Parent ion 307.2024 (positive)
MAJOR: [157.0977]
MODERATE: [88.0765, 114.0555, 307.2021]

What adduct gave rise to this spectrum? [M+H]+. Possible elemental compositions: C10H26N8OS (+0.3 ppm), C14H27FN2O4 (-1.2 ppm), C17H26N2O3 (+2.6 ppm); 14 CHNOPSFCl formulas within 10 ppm. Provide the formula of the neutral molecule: C17H26N2O3. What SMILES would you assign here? c1c(OCCNC(=O)N2CCOCC2)cccc1C(C)(C)C. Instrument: Bruker timsTOF Pro 2. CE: 20 eV. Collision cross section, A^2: 184.5.
